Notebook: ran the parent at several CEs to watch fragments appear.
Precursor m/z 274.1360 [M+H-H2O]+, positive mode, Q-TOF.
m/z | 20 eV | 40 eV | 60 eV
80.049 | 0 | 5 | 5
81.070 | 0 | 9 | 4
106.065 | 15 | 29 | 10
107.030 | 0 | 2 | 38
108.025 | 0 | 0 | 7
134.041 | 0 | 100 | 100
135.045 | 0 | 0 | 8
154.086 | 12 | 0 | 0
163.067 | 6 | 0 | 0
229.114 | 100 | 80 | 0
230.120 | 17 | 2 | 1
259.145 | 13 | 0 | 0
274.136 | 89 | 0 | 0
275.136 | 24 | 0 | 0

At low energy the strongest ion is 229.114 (C14H14FN2+), but at high energy 134.041 (C8H5FN+) outgrows it.
What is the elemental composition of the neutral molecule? C15H18FN3O2. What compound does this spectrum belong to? 2-{1-[(2-cyano-5-fluorophenyl)methyl]-3-hydroxypiperidin-3-yl}acetamide. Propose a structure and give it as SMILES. N#Cc1ccc(F)cc1CN1CCCC(O)(CC(N)=O)C1.
